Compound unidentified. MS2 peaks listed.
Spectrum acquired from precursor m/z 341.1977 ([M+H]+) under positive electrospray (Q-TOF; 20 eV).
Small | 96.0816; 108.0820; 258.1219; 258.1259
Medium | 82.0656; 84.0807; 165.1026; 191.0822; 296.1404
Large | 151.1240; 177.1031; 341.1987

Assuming [M+H]+, what neutral mass results? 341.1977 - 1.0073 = 340.1904 Da.
Candidates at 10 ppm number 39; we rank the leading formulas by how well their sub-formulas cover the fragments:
C14H25ClN8 +4.0 ppm, 100%
C12H24N10S -0.6 ppm, 99%
C19H24N4O2 +1.5 ppm, 99%
No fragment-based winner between C19H24N4O2 and C14H25ClN8; C19H24N4O2 is assigned (+1.5 ppm, RDBE 10).
Assigned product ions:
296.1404 C17H18N3O2+, loss of dimethylamine or ethylamine (C2H7N)
191.0822 C10H11N2O2+, loss of C9H14N2
177.1031 C10H13N2O+, loss of C9H12N2O
151.1240 C9H15N2+, loss of C10H10N2O2
82.0656 C5H8N+, loss of C14H17N3O2
Fragment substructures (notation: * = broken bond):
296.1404 *C(=O)c1cccc(NC(=O)c2cccn2C2CCNCC2)c1
191.0822 *C(=O)Nc1cccc(C(=O)N(C)C)c1
177.1031 *C(=O)c1cccn1C1CCNCC1
151.1240 *c1cccn1C1CCNCC1
The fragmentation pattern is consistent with CN(C)C(=O)c1cccc(NC(=O)c2cccn2C2CCNCC2)c1, formula C19H24N4O2.
